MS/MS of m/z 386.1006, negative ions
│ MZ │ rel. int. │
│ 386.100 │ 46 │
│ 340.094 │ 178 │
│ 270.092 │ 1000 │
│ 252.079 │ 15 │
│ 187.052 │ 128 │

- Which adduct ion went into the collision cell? [M+HCOO]-
- What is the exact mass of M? 341.1021
- Formulas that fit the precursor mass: C12H18F3N3O3S (+0.9 ppm), C17H21ClFNOS (+2.2 ppm), C15H12FN7O2 (-3.7 ppm), C15H17F2N3O2S (+4.2 ppm), C9H20Cl2F3N5O (+7.9 ppm); 76 CHNOPSFCl formulas within 10 ppm
- What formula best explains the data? C12H18F3N3O3S
- What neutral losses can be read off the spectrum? CH2O2 (formic acid from the adduct) to 340.094
- Present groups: alcohol; sulfonamide; pyrrolidine; pyrazole; trifluoromethyl
- Best-matching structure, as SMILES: Cc1c(S(=O)(=O)N2CCC(O)(C(F)(F)F)C2)c(C)nn1CC
- Which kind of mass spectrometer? Bruker timsTOF Pro 2
- CE: 20 eV
- Collision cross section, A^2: 183.3
